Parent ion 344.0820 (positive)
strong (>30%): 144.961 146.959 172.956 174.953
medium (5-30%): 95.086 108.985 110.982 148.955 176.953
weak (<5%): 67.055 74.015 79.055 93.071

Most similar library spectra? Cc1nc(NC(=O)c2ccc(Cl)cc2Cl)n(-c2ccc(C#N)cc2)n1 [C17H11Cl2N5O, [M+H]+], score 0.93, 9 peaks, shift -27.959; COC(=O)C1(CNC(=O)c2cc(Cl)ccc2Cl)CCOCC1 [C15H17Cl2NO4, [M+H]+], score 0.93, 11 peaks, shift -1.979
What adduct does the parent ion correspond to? [M+H]+
Candidate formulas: C16H19Cl2NO3 (+1.5 ppm), C10H14ClN9OS (+4.9 ppm), C10H19ClF4NO3P (+5.8 ppm), C12H14F5N3OS (-8.9 ppm); 93 CHNOPSFCl formulas within 10 ppm
Elemental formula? C16H19Cl2NO3
Elemental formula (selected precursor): C16H20Cl2NO3+
Fragmentation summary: 172.956 C7H3Cl2O+, 144.961 C6H3Cl2+, 108.985 C6H2Cl+, 95.086 C7H11+, 67.055 C5H7+
SMILES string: C1CCCCC(NC(=O)c2cc(Cl)ccc2Cl)(C(=O)OC)C1
Which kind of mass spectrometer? Bruker timsTOF Pro 2
Energy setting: 60 eV
Collision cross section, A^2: 174.3
